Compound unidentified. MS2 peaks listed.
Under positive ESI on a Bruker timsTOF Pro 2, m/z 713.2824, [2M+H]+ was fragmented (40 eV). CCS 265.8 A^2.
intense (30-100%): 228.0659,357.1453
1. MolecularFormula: C19H20N2O5
2. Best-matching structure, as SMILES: Cc1ccc(C(=O)Nc2ccc(C(=O)N3CCC(C(=O)O)CC3)cc2)o1
